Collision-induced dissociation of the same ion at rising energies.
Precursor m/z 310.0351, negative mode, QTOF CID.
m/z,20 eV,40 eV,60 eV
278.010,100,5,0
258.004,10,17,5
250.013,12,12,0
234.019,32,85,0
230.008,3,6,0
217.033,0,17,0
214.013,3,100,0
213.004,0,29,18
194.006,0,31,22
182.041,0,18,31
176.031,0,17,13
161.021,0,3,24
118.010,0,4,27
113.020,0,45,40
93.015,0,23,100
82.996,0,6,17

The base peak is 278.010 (C13H6F2NO2S-) when the collision energy is low and 93.015 (C6H2F-) when it is high.
{"adduct": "[M-H]-", "fragments": "278.010 C13H6F2NO2S-, 250.013 C12H6F2NOS-, 234.019 C12H6F2NS-, 214.013 C12H5FNS-, 194.006 C9H2F2NO2-, 118.010 C7HFN-, 113.020 C6H3F2-, 93.015 C6H2F-", "formula": "C14H11F2NO3S", "smiles": "COC(=O)C(NC(=O)c1ccsc1)c1cc(F)ccc1F"}
